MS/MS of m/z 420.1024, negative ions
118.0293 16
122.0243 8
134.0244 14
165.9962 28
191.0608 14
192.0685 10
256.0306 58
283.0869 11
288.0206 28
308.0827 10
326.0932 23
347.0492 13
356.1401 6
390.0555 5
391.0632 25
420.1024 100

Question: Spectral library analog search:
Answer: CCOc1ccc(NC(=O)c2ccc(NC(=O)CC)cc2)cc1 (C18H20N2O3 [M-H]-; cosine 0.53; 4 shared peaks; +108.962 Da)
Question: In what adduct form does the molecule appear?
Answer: [M-H]-
Question: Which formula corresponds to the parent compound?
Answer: C22H19N3O4S
Question: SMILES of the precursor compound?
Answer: CCOc1ccccc1NC(=O)c1cccc(NS(=O)(=O)c2ccc(C#N)cc2)c1
Question: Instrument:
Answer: Orbitrap ID-X
Question: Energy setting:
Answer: NCE 20/45/60 merged
